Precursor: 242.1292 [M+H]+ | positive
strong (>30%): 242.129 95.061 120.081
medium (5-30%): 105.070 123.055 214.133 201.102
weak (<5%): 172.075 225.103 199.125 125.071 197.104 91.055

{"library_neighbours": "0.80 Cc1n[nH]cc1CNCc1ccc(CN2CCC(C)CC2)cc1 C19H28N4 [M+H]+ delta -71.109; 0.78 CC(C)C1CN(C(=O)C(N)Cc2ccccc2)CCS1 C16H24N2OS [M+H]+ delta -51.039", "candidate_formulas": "C14H15N3O (+1.7 ppm), C13H20ClNO (-5.9 ppm), C7H12FN9 (+8.1 ppm); 10 CHNOPSFCl formulas within 10 ppm", "formula": "C14H15N3O", "fragments": "214.133 C13H16N3+, 123.055 C6H7N2O+, 120.081 C8H10N+, 105.070 C8H9+, 95.061 C5H7N2+", "smiles": "Cc1cccc(CNC(=O)c2cnc(C)cn2)c1", "instrument": "Bruker timsTOF Pro 2", "collision_energy": "20 eV", "ccs": "167.9"}
